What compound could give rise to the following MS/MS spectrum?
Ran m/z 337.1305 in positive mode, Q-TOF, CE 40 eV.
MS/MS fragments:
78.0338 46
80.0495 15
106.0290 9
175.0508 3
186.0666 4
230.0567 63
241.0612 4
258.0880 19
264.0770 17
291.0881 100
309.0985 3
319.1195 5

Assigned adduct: [M+H]+. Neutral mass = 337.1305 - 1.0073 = 336.1232 Da.
Searched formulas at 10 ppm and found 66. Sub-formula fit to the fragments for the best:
C11H22ClN6O2P +0.6 ppm, 100%
C11H16N10OS +0.9 ppm, 100%
C18H16N4O3 +2.9 ppm, 100%
C13H17ClN8O +5.5 ppm, 100%
Coverage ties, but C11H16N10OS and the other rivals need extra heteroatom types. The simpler C18H16N4O3 is right (+2.9 ppm; RDBE 13).
Main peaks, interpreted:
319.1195 C18H15N4O2+, loss of water (H2O)
291.0881 C16H11N4O2+, loss of ethanol (C2H6O)
258.0880 C13H12N3O3+, loss of C5H5N
230.0567 C11H8N3O3+, loss of C7H9N
106.0290 C6H4NO+, loss of C12H13N3O2
80.0495 C5H6N+, loss of C13H11N3O3
78.0338 C5H4N+, loss of C13H13N3O3
Cleavage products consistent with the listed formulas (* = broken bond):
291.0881 *C(=O)c1ccc(-n2ccnc2)c(NC(=O)c2ccccn2)c1
258.0880 *C(=O)Nc1cc(C(=O)OCC)ccc1-n1ccnc1
230.0567 *OC(=O)c1ccc(-n2ccnc2)c(NC(*)=O)c1
106.0290 *C(=O)c1ccccn1
Correct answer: CCOC(=O)c1ccc(-n2ccnc2)c(NC(=O)c2ccccn2)c1 with formula C18H16N4O3
